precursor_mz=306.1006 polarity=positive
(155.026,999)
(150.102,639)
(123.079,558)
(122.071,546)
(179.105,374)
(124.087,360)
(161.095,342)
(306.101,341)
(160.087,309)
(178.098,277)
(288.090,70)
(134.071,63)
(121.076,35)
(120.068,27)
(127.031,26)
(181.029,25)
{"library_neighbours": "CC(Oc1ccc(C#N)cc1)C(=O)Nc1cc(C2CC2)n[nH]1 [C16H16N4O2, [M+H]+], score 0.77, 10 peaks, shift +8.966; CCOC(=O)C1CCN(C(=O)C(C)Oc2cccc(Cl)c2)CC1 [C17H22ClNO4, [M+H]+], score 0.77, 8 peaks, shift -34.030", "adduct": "[M+H]+", "formula": "C15H16ClN3O2", "smiles": "Cc1cc(CNC(=O)C(C)Oc2cccc(Cl)c2)ncn1", "instrument": "Orbitrap ID-X", "collision_energy": "30% (normalized)"}
